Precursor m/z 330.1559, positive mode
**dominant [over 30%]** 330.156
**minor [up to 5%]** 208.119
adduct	[M+H]+
candidate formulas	C16H19N5O3 (-0.5 ppm), C16H27NO2S2 (+0.9 ppm), C12H23F3N3O2P (+1.9 ppm), C10H20N9O2P (+2.6 ppm); 20 CHNOPSFCl formulas within 5 ppm
formula	C16H19N5O3
fragments	208.119 C9H14N5O+
smiles	Nc1nc(N2CCOCC2)nc(N)c1Cc1ccc2c(c1)OCO2
instrument	Orbitrap ID-X
collision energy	NCE 20
